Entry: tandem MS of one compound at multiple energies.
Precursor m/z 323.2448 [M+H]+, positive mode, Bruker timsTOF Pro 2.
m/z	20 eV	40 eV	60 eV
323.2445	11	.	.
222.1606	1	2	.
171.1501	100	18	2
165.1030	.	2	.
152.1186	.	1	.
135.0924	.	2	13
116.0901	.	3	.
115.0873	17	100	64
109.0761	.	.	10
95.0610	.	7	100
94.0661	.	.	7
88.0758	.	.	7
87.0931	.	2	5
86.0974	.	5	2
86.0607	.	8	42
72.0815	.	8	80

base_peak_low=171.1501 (C9H19N2O+); base_peak_high=95.0610 (C5H7N2+)
{"fragments": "171.1501 C9H19N2O+; 135.0924 C8H11N2+; 115.0873 C5H11N2O+; 95.0610 C5H7N2+; 86.0607 C4H8NO+; 72.0815 C4H10N+", "formula": "C17H30N4O2", "smiles": "CCN(CC(=O)NC(C)(C)C)CC1CCOC1c1ccnn1C"}
